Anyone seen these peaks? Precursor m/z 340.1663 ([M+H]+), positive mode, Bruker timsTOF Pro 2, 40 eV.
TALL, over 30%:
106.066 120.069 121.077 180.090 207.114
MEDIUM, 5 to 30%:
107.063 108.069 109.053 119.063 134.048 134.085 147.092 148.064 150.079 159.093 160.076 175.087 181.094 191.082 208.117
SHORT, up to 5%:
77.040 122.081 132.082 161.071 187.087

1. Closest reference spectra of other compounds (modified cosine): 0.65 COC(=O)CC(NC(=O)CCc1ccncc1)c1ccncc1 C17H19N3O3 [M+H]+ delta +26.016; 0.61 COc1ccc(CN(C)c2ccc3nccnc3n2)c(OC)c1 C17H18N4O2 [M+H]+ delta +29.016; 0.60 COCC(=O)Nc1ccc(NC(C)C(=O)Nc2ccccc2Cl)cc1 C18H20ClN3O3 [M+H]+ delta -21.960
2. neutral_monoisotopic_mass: 339.1583
3. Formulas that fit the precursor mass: C19H21N3O3 (+2.2 ppm), C7H21F4N9S (+4.0 ppm), C13H26ClN3O5 (+8.6 ppm); 44 CHNOPSFCl formulas within 10 ppm
4. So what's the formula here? C19H21N3O3
5. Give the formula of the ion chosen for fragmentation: C19H22N3O3+
6. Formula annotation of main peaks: 207.114 C11H15N2O2+, 180.090 C9H12N2O2+, 150.079 C8H10N2O+, 121.077 C7H9N2+, 120.069 C7H8N2+, 108.069 C6H8N2+, 107.063 C6H7N2+, 106.066 C7H8N+
7. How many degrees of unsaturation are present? 11
8. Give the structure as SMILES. c1ccccc1N1CCC(Nc2ccc(NC(=O)COC)cc2)C1=O
9. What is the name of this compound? 2-methoxy-N-{4-[(2-oxo-1-phenylpyrrolidin-3-yl)amino]phenyl}acetamide
